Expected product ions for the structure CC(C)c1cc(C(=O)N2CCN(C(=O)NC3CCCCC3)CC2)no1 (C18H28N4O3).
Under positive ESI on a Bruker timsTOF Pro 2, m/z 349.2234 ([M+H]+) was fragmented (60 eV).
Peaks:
strong (>30%): 137.0716 [C7H9N2O+] 138.0559 [C7H8NO2+]
medium (5-30%): 70.0652 [C4H8N+] 85.0762 [C4H9N2+] 113.0717 [C5H9N2O+] 181.0974 [C9H13N2O2+]
weak (<5%): 71.0607 [C3H7N2+] 207.1133 [C11H15N2O2+]
